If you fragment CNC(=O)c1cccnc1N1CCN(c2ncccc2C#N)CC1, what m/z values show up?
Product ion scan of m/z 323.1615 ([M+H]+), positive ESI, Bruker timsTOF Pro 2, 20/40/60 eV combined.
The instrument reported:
- dominant: 292.1202 [C16H14N5O+],146.0719 [C8H8N3+],323.1620 [C17H19N6O+]
- intermediate: 170.0720 [C10H8N3+],173.0719 [C10H9N2O+],275.0967,274.1099 [C16H12N5+]
